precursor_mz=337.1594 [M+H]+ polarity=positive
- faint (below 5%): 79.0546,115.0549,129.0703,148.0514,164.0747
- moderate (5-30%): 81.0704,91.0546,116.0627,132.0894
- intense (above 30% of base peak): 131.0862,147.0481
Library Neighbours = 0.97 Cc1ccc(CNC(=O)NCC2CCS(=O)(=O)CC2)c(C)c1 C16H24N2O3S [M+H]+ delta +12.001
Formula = C17H24N2O3S
Groups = sulfone; urea; benzene ring
Smiles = O=C(NCc1ccc2c(c1)CCC2)NCC1CCS(=O)(=O)CC1
Name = 3-[(2,3-dihydro-1H-inden-5-yl)methyl]-1-[(1,1-dioxo-1lambda6-thian-4-yl)methyl]urea
Instrument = Bruker timsTOF Pro 2
Collision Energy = 40 eV
